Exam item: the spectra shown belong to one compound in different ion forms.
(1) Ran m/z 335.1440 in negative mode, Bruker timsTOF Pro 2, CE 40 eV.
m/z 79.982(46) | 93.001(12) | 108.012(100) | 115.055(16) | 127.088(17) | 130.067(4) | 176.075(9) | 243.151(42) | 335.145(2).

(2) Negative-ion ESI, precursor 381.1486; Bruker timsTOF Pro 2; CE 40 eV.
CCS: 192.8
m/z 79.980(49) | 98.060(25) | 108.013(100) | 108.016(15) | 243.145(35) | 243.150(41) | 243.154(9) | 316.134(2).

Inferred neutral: 336.1513 from 335.1440 as [M-H]-, 336.1504 from 381.1486 as [M+HCOO]-
Formula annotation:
C17H24N2O3S
Fragmentation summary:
from the [M+HCOO]- precursor, 243.150 C15H19N2O-; 108.013 C2H6NO2S-; 98.060 C5H8NO-; 79.980 H2NO2S-
SMILES:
CCS(=O)(=O)N1CCC(C(=O)NC2CCc3ccccc32)CC1
